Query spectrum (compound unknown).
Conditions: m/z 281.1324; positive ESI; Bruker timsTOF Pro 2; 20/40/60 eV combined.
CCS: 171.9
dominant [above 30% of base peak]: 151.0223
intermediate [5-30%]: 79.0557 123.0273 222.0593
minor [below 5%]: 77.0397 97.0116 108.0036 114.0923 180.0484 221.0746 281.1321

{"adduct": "[M+H]+", "precursor_ion": "C14H21N2O2S+", "formula": "C14H20N2O2S", "rdbe": "6", "smiles": "CSc1ccc(C(=O)NCCC(=O)NC(C)C)cc1"}
